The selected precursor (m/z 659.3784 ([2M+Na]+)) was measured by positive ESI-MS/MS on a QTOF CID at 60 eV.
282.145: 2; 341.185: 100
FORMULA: C18H26N2O3
